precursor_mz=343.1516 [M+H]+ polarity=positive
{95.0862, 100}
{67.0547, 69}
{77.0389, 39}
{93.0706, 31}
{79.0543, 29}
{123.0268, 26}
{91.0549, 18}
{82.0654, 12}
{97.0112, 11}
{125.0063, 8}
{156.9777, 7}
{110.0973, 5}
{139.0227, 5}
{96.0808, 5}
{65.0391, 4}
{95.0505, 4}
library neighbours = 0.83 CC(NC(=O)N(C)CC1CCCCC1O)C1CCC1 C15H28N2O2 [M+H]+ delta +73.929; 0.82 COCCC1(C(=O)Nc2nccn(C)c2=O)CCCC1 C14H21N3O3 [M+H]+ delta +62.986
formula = C16H26N2O2S2
fragments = 95.0862 C7H11+; 93.0706 C7H9+; 79.0543 C6H7+; 77.0389 C6H5+; 67.0547 C5H7+
groups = tertiary amine; sulfonamide; thioether; benzene ring
smiles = CSc1ccccc1S(=O)(=O)NC1CCC(CN(C)C)CC1
instrument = Bruker timsTOF Pro 2
collision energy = 60 eV
ccs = 186.1
